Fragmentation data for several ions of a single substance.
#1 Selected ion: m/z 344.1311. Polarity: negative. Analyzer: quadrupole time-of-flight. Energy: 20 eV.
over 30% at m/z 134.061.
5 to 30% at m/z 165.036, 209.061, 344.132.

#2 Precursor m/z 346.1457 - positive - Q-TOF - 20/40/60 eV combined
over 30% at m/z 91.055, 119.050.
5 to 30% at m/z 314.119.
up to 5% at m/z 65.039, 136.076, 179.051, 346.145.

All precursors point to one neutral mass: 345.1384 from 344.1311 as [M-H]-; 345.1384 from 346.1457 as [M+H]+.
Formula	C19H20FNO4
Fragments	from the [M-H]- precursor, 209.061 C11H10FO3-; 165.036 C9H6FO2-; 134.061 C8H8NO-
Smiles	COC(=O)C(CNC(=O)c1ccccc1C)Cc1ccc(O)c(F)c1
Name	methyl 2-[(3-fluoro-4-hydroxyphenyl)methyl]-3-[(2-methylphenyl)formamido]propanoate
